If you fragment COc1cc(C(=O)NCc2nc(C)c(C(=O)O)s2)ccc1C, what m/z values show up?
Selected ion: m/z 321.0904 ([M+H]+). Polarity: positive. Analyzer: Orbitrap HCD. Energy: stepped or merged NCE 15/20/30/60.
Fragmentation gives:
strong (>30%): 91.0539 [C7H7+] 149.0595 [C9H9O2+]
medium (5-30%): 95.0488 109.0645 [C7H9O+] 139.0751 321.0909 [C15H17N2O4S+]
weak (<5%): 106.0410 [C7H6O+] 155.0273 [C6H7N2OS+]
